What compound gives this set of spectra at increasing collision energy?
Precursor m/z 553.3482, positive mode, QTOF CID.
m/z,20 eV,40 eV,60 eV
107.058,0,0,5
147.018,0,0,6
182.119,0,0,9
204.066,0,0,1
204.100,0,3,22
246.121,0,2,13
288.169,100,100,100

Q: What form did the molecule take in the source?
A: [2M+Na]+
Q: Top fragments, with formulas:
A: 288.169 C14H23N3NaO2+, 246.121 C11H17N3NaO2+
Q: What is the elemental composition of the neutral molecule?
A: C14H23N3O2
Q: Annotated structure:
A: CC(C)c1noc(CCC(=O)N2CCC(C)(C)C2)n1
Q: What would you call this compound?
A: 1-(3,3-dimethylpyrrolidin-1-yl)-3-[3-(propan-2-yl)-1,2,4-oxadiazol-5-yl]propan-1-one
